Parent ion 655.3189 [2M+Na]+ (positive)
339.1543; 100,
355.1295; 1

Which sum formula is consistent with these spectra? C15H20N6O2
Instrument: Bruker timsTOF Pro 2
Collision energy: 20 eV
Collision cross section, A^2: 258.9
